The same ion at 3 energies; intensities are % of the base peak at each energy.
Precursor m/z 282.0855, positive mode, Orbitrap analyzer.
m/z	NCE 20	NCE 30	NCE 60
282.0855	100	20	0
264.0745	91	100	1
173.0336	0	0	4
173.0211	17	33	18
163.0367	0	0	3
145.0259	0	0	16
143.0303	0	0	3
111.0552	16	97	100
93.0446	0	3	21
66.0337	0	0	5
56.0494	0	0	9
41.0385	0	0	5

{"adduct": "[M+H]+", "formula": "C13H10F3N3O", "name": "TFAP", "smiles": "c1(C(=O)Nc2ccc(N)cn2)ccc(C(F)(F)F)cc1"}
